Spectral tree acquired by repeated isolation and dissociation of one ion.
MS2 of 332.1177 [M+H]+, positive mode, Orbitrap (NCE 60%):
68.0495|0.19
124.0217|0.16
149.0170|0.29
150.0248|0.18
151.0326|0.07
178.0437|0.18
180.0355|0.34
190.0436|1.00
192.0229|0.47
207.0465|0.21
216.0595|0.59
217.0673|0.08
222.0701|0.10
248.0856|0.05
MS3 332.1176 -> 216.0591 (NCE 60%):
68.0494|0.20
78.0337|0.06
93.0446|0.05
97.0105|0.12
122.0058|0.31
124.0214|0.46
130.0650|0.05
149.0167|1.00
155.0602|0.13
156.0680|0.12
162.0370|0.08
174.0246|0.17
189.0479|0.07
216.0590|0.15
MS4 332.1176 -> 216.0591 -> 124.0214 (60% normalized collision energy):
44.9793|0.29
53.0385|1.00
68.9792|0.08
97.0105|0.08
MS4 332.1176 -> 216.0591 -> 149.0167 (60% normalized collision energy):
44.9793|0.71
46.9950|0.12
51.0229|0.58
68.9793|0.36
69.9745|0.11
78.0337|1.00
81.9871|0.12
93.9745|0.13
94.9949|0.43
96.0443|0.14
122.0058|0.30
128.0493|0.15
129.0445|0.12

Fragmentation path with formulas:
C15H18N5O2S+ -(C4H8N2O2)-> C11H10N3S+ -(C4H5N)-> C7H5N2S+
{"formula": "C15H17N5O2S", "smiles": "c1(N2CC(OC)CC2c2nnc(C)o2)ncnc2sc(C)cc12"}
